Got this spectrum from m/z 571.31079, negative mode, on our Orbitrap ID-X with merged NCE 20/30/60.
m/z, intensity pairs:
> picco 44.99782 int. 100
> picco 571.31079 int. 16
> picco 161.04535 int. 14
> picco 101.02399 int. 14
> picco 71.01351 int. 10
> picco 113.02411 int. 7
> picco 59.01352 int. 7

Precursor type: [M+HCOO]-
Mass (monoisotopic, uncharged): 526.3142
Formula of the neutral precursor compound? C28H46O9
Which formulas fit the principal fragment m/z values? 161.04535 C6H9O5-; 101.02399 C4H5O3-; 44.99782 CHO2-
Classification: Prenol lipids / Terpene glycosides
Give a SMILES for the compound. C1CC(O)C(C)(C)C2CCC3=CC(C)(C(COC4OC(CO)C(O)C(O)C4O)OC(C)=O)CCC3C12C
